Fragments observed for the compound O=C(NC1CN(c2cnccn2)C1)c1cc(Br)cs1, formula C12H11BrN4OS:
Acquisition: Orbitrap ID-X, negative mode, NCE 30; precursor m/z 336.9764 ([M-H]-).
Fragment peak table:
m/z                интенсивность (%)  отнесение
--------------------------------------------------------
41.9980            9                  CNO-
78.9184            5                  Br-
119.0495           34
160.9058           100
172.9712           6
